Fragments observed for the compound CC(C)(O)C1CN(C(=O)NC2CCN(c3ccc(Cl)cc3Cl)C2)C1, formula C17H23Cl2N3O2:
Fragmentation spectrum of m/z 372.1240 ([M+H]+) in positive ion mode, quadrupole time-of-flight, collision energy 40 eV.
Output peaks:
214.0193 (100, C10H10Cl2N+), 257.0248 (97, C11H11Cl2N2O+), 212.0035 (16, C10H8Cl2N+), 171.9722 (13, C7H4Cl2N+), 228.9936 (10, C9H7Cl2N2O+), 116.1079 (6, C6H14NO+), 95.0496 (3, C6H7O+), 173.9878 (3, C7H6Cl2N+)
CCS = 189.4
